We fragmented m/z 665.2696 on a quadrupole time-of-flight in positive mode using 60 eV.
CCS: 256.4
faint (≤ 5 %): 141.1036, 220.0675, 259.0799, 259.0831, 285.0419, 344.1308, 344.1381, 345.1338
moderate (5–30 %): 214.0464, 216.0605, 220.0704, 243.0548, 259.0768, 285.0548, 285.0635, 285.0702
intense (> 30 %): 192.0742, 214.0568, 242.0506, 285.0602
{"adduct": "[2M+Na]+", "formula": "C12H18F3N5O2", "fragments": "192.0742 C7H9F3N3+, 141.1036 C7H13N2O+", "groups": "amide; imide; urea; pyrazole; trifluoromethyl", "name": "3-(propan-2-yl)-1-(2-{[1-(2,2,2-trifluoroethyl)-1H-pyrazol-3-yl]amino}propanoyl)urea", "smiles": "CC(C)NC(=O)NC(=O)C(C)Nc1ccn(CC(F)(F)F)n1"}
